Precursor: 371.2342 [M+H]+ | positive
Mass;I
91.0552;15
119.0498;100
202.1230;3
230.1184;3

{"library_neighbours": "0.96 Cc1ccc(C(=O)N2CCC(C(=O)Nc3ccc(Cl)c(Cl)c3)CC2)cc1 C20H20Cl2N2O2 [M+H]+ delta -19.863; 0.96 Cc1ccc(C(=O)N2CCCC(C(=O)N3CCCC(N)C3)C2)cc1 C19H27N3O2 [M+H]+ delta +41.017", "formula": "C22H30N2O3", "smiles": "Cc1ccc(C(=O)N2CCCC(C(=O)N3CCC(C4CCOC4)C3)C2)cc1", "name": "1-(4-methylbenzoyl)-3-[3-(oxolan-3-yl)pyrrolidine-1-carbonyl]piperidine", "instrument": "Bruker timsTOF Pro 2", "collision_energy": "40 eV", "ccs": "197.2"}
